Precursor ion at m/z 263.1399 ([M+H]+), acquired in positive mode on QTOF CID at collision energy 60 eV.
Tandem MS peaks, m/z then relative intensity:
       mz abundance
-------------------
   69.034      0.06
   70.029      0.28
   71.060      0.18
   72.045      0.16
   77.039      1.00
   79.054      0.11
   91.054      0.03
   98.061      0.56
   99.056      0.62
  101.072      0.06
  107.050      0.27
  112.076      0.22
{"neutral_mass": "262.1317", "precursor_ion": "C14H19N2O3+", "fragments": "112.076 C6H10NO+; 107.050 C7H7O+; 99.056 C4H7N2O+; 98.061 C5H8NO+; 77.039 C6H5+; 72.045 C3H6NO+; 71.060 C3H7N2+; 70.029 C3H4NO+", "diagnostic_ions": "77.039 = phenyl", "formula": "C14H18N2O3", "rdbe": "7", "groups": "amide; lactam; benzene ring; piperazine", "name": "4-(2-phenoxybutanoyl)piperazin-2-one", "smiles": "CCC(Oc1ccccc1)C(=O)N1CCNC(=O)C1"}
